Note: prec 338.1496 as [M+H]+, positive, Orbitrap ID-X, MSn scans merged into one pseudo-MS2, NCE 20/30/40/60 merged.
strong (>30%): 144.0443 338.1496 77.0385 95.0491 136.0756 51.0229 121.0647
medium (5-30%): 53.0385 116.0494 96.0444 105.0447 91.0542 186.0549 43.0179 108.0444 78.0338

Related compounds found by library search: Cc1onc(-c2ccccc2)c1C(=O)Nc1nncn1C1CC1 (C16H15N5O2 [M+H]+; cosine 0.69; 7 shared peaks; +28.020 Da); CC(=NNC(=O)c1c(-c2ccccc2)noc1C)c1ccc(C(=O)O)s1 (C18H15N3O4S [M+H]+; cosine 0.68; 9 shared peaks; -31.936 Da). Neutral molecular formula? C19H19N3O3. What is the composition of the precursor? C19H20N3O3+. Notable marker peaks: 77.0385 = phenyl. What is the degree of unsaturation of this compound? 12. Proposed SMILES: CCC(=NNC(=O)c1c(-c2ccccc2)noc1C)c1ccc(C)o1.
